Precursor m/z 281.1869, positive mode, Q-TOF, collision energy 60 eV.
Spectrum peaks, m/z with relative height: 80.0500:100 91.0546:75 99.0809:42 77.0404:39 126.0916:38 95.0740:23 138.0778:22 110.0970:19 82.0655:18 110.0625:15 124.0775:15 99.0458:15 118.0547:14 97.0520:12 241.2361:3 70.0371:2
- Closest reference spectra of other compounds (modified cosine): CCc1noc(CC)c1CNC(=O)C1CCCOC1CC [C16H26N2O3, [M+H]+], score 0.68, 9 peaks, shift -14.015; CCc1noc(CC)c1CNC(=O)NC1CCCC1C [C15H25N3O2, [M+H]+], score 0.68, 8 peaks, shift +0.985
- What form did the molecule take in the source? [M+H]+
- Which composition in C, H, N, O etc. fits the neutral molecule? C15H24N2O3
- Fragment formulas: 126.0916 C7H12NO+; 110.0970 C7H12N+; 99.0809 C6H11O+; 95.0740 C6H9N+; 91.0546 C7H7+; 82.0655 C5H8N+; 80.0500 C5H6N+; 77.0404 C6H5+
- Candidate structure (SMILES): CCc1noc(CC)c1CNC(=O)C1CCCOC1C
- Title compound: N-[(3,5-diethyl-1,2-oxazol-4-yl)methyl]-2-methyloxane-3-carboxamide
